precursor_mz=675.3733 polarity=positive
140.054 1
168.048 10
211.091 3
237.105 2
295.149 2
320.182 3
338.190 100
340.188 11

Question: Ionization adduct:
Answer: [2M+H]+
Question: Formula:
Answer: C17H27N3O2S
Question: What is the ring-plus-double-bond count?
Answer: 6
Question: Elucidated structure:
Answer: CC(C)(C)c1ncc(C(=O)N2CCN(C3CCCC3O)CC2)s1
Question: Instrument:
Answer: Bruker timsTOF Pro 2
Question: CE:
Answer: 20/40/60 eV combined
Question: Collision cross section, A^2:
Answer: 276.4
